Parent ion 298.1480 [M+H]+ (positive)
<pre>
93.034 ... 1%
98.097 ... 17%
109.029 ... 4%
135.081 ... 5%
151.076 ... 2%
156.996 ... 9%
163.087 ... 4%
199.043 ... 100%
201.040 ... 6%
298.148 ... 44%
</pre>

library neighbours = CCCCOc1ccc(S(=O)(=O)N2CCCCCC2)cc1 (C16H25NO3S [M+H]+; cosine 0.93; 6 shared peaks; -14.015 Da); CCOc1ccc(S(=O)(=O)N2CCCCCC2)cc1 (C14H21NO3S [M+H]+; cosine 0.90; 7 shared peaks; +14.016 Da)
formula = C15H23NO3S
fragments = 199.043 C9H11O3S+, 156.996 C6H5O3S+, 135.081 C9H11O+, 98.097 C6H12N+
smiles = CCCOc1ccc(S(=O)(=O)N2CCC(C)CC2)cc1
instrument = Bruker timsTOF Pro 2
collision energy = 20 eV
ccs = 170.7
